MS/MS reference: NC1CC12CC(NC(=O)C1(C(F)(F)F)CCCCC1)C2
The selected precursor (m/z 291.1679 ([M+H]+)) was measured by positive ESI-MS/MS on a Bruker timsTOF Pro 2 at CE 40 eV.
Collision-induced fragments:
intense [>30%] | 131.068 [C7H9F2+], 111.061, 151.074 [C7H10F3+]
moderate [5-30%] | 96.082 [C6H10N+], 109.045, 91.055 [C7H7+]
faint [<5%] | 262.142 [C13H19F3NO+]
